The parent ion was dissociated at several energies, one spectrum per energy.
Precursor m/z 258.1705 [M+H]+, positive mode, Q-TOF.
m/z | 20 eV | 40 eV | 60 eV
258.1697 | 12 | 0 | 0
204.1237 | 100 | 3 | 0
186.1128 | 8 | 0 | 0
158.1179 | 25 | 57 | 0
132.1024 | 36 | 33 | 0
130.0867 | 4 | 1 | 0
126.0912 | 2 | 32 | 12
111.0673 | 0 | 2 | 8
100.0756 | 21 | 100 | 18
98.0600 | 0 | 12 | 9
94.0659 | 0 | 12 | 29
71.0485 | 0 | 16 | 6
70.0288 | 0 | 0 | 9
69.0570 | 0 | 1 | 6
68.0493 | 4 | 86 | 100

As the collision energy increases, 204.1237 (C9H18NO4+) gives way to 68.0493 (C4H6N+) as the dominant ion.
1. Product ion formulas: 204.1237 C9H18NO4+; 158.1179 C8H16NO2+; 132.1024 C6H14NO2+; 126.0912 C7H12NO+; 100.0756 C5H10NO+; 98.0600 C5H8NO+; 94.0659 C6H8N+; 71.0485 C4H7O+
2. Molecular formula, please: C13H23NO4
3. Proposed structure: COC1CN(C(=O)C(C)OCC2CC2)CC1OC
